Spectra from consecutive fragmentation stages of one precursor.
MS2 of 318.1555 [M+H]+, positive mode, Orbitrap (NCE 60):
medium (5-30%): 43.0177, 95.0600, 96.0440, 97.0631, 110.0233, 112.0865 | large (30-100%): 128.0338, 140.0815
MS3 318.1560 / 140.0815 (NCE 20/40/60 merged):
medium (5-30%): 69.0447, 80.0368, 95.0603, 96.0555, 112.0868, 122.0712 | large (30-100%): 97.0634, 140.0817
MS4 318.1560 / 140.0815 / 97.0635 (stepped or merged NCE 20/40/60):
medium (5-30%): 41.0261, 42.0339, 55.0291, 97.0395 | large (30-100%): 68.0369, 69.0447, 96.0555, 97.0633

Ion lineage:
C15H20N5O3+, minus C9H10N2O2 gives C6H10N3O+, minus C2H3O gives C4H7N3+
Formula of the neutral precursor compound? C15H19N5O3. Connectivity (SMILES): Cc1cc(C(=O)N2CCC(Oc3cncc(N(C)C)n3)C2)no1.
